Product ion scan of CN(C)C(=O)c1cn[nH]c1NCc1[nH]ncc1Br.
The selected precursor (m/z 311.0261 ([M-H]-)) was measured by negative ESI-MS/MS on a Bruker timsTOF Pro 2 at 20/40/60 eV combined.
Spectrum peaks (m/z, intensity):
78.9176  5% "Br-", 108.0193  23% "C4H2N3O-", 153.0784  100% "C6H9N4O-", 165.0811  6%, 186.0407  2% "C8H4N5O-", 311.0255  23% "C10H12BrN6O-"
Ion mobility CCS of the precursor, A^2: 178.6
